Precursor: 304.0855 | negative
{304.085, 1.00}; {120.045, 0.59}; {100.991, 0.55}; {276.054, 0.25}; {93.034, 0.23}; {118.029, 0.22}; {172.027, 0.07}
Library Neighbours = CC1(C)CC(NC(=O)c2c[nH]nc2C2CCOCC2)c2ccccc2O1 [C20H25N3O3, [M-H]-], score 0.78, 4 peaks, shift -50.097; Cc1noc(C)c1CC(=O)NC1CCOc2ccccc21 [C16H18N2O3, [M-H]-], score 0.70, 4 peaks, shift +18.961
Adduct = [M-H]-
Formula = C15H16ClN3O2
Precursor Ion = C15H15ClN3O2-
Groups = amide; benzene ring; pyrazole; aryl chloride
Smiles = CC(C(=O)NC1CCOc2ccccc21)n1cc(Cl)cn1
Instrument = Orbitrap ID-X
Collision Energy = stepped or merged NCE 20/30/60
